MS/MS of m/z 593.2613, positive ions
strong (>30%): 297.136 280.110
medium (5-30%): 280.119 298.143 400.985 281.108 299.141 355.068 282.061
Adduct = [2M+H]+
Neutral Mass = 296.1273
Formula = C16H16N4O2
Fragments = 297.136 C16H17N4O2+
Instrument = Bruker timsTOF Pro 2
Collision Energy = stepped 20/40/60 eV
Ccs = 225.2
